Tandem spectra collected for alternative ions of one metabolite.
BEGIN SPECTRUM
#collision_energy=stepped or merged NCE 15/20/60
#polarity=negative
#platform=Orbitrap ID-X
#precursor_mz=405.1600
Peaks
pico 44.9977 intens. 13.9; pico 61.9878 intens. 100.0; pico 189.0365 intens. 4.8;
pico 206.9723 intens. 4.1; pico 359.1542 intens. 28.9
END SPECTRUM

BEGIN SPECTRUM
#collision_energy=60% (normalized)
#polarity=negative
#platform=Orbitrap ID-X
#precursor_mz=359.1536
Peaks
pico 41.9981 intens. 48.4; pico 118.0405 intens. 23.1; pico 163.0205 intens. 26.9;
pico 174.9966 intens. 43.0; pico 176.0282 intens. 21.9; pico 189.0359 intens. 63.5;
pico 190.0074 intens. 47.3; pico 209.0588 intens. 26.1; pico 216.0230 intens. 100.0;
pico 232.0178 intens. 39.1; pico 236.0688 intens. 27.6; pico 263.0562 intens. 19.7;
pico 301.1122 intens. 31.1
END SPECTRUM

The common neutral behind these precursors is 360.1618 from 405.1600 as [M+HCOO]-; 360.1609 from 359.1536 as [M-H]-.
{"formula": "C18H24N4O2S", "fragments": "from the [M-H]- precursor, 232.0178 C10H6N3O2S-; 216.0230 C10H6N3OS-; 190.0074 C8H4N3OS-; 174.9966 C8H3N2OS-; 41.9981 CNO-", "smiles": "NC1CCCC(C(=O)Nc2ccc3nc(N4CCOCC4)sc3c2)C1"}
